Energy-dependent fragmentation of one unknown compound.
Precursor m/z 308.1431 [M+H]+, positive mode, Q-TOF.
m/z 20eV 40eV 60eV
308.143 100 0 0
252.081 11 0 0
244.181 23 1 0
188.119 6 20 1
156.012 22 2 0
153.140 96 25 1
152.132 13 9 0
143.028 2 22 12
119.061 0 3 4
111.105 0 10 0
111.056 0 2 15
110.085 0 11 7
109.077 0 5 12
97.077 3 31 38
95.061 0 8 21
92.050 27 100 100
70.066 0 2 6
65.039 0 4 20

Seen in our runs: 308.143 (C15H22N3O2S+) tops the low-energy scan, 92.050 (C6H6N+) tops the high-energy scan.
formula	C15H21N3O2S
smiles	Cc1nc(S(=O)(=O)Cc2ccccn2)n(CC(C)C)c1C
